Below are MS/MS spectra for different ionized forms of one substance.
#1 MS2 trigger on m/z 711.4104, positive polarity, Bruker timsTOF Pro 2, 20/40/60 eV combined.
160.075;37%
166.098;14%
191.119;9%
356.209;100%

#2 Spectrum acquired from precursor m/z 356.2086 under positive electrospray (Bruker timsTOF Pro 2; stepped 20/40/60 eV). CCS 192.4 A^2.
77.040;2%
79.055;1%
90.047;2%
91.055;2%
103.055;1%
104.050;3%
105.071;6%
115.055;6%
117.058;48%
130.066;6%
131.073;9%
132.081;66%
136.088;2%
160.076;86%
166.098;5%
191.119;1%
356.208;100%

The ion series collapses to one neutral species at 355.2016 from 711.4104 as [2M+H]+, 355.2013 from 356.2086 as [M+H]+.
Formula: C19H25N5O2
Fragments: from the [2M+H]+ precursor, 356.209 C19H26N5O2+; 191.119 C11H15N2O+; 166.098 C8H12N3O+; 160.075 C10H10NO+
Smiles: C1COC(CN(C)C(=O)c2ccc(C3CC3)nc2C)C1c1nc(C)n[nH]1
